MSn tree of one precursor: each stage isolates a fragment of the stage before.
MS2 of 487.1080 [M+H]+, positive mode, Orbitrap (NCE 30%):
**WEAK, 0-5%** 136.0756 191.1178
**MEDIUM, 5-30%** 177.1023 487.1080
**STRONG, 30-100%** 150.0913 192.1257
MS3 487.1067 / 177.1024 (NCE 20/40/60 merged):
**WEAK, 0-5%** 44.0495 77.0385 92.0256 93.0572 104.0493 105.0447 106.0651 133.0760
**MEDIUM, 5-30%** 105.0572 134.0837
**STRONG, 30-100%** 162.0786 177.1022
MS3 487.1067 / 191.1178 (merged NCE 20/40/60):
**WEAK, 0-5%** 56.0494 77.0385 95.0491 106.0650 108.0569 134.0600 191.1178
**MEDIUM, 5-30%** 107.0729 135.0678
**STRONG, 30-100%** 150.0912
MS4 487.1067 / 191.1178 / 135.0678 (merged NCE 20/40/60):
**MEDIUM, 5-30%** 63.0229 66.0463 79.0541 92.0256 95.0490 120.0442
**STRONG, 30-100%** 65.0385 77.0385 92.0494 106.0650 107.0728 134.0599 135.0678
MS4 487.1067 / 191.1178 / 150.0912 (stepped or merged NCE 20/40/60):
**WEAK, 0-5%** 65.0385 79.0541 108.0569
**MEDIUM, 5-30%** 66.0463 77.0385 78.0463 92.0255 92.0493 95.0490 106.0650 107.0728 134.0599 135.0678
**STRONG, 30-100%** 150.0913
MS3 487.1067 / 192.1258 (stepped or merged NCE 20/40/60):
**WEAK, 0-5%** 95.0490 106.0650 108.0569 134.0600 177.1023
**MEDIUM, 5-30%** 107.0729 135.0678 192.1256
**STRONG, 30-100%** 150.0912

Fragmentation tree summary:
C20H22F3N4O3S2+, minus C10H9F3N2O2S2 gives C10H13N2O+
C20H22F3N4O3S2+, minus C9H7F3N2O2S2 gives C11H15N2O+, minus C3H6N gives C8H9NO+
C20H22F3N4O3S2+, minus C9H7F3N2O2S2 gives C11H15N2O+, minus C2H3N gives C9H12NO+
C20H22F3N4O3S2+, minus C9H6F3N2O2S2 gives C11H16N2O+
Elemental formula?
C20H21F3N4O3S2
What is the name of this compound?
1-(3-METHOXYPHENYL)-4-({2-METHYL-5-[5-(TRIFLUOROMETHYL)-1H-PYRAZOL-3-YL]THIOPHEN-3-YL}SULFONYL)PIPERAZINE
Structure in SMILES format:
COc1cccc(N2CCN(S(=O)(=O)c3cc(-c4cc(C(F)(F)F)[nH]n4)sc3C)CC2)c1
